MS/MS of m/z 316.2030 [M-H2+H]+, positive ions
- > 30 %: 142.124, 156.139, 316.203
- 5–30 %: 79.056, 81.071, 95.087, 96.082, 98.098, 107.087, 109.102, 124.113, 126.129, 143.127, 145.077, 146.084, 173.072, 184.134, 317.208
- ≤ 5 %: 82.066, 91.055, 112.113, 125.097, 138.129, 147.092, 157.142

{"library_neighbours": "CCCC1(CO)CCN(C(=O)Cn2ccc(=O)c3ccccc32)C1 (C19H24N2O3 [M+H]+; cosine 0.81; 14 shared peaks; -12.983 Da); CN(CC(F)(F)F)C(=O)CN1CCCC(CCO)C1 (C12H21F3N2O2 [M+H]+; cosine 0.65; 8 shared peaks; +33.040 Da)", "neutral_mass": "317.2103", "formula": "C18H27N3O2", "precursor_ion": "C18H26N3O2+", "fragments": "173.072 C10H9N2O+, 156.139 C9H18NO+, 145.077 C9H9N2+, 142.124 C8H16NO+, 126.129 C8H16N+, 124.113 C8H14N+, 98.098 C6H12N+, 95.087 C7H11+", "name": "3-(2-{2-[(1R,3S)-3-aminocyclopentyl]acetamido}ethyl)-N,N-dimethylbenzamide", "smiles": "CN(C)C(=O)c1cccc(CCNC(=O)CC2CCC(N)C2)c1", "instrument": "Bruker timsTOF Pro 2", "collision_energy": "40 eV"}
